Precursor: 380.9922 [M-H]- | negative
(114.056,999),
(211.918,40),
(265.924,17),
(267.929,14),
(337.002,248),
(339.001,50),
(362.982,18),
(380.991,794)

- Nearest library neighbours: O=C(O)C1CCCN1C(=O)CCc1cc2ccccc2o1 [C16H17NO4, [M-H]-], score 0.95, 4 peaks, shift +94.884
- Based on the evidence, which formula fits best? C15H15BrN2O3S
- Neutral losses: CO2 (carbon dioxide) to 337.002
- Tentative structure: O=C(O)C1CCCN1C(=O)CCc1nc2cc(Br)ccc2s1
- Instrument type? Bruker timsTOF Pro 2
- CE: 20 eV
- CCS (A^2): 184.2
